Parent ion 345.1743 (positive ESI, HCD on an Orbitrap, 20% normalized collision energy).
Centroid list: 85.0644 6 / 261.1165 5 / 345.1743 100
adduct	[M+H]+
candidate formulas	C18H24N4OS (-0.2 ppm), C13H27F2N2O4P (-1.8 ppm), C20H25ClN2O (+4.3 ppm), C15H30F2O2S2 (+4.3 ppm); 28 CHNOPSFCl formulas within 5 ppm
formula	C18H24N4OS
smiles	CC1CN(c2nnc(-c3ccccc3)n2CC2CCCO2)CCS1
